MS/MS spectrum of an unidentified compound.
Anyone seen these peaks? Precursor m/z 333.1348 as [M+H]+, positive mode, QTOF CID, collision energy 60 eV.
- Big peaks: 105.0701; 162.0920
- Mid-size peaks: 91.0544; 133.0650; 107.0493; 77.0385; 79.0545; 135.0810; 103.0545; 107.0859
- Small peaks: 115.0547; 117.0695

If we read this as [M+H]+, the neutral should be 333.1348 - 1.0073 = 332.1275 Da.
Of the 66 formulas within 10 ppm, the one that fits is C19H16N4O2 (+0.6 ppm, RDBE 14).
Key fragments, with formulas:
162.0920 C10H12NO+, loss of C9H5N3O
135.0810 C9H11O+, loss of C10H6N4O
133.0650 C9H9O+, loss of C10H8N4O
107.0493 C7H7O+, loss of C12H10N4O
105.0701 C8H9+, loss of C11H8N4O2
103.0545 C8H7+, loss of C11H10N4O2
91.0544 C7H7+, loss of C12H10N4O2; benzyl/tropylium
79.0545 C6H7+, loss of C13H10N4O2
77.0385 C6H5+, loss of C13H12N4O2; phenyl
Fragment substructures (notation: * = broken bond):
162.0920 *CN1CCOc2ccccc2C1
135.0810 *CCOc1ccccc1C*
133.0650 *CCOc1ccccc1C*
91.0544 *Cc1ccccc1*
Record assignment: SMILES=c1(-c2ccc(C#N)cc2)nnc(CN2CCOc3ccccc3C2)o1; formula=C19H16N4O2
